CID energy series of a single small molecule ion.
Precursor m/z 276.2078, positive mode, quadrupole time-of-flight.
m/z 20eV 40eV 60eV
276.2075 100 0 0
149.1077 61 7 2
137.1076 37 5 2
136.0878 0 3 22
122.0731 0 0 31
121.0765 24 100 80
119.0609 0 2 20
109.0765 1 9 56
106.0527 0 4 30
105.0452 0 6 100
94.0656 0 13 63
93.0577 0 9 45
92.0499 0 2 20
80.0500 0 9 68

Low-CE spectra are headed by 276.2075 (C16H26N3O+); high-CE spectra are headed by 105.0452 (C6H5N2+).
Ionization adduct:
[M+H]+
Assigned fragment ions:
149.1077 C9H13N2+; 137.1076 C8H13N2+; 136.0878 C7H10N3+; 122.0731 C6H8N3+; 121.0765 C7H9N2+; 119.0609 C7H7N2+; 109.0765 C6H9N2+; 106.0527 C6H6N2+
What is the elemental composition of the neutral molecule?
C16H25N3O
Enter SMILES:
C=C(C)CC(C)C(=O)NCc1c(C2CCC2)cnn1C
